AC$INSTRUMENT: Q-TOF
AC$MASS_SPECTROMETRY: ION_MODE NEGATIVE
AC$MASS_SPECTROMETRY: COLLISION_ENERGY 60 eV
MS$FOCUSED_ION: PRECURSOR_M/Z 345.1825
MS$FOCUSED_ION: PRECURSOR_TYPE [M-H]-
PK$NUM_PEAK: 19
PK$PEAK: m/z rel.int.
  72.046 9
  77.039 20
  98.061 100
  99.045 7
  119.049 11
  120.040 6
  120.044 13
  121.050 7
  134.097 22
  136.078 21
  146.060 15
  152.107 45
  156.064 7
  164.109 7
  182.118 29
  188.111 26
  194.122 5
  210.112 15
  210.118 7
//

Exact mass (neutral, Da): 346.1893. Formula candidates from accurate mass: C19H26N2O4 (+1.5 ppm), C15H30F3O3P (+3.8 ppm), C14H27ClN6O2 (+4.0 ppm); 39 CHNOPSFCl formulas within 10 ppm. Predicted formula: C19H26N2O4. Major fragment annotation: 182.118 C10H16NO2-, 152.107 C9H14NO-, 136.078 C8H10NO-, 134.097 C9H12N-, 98.061 C5H8NO-. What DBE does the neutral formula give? 8. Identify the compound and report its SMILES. O=C(NC1(CO)CCOCC1)C1CCCN(C(=O)c2ccccc2)C1. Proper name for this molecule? 1-benzoyl-N-[4-(hydroxymethyl)oxan-4-yl]piperidine-3-carboxamide.
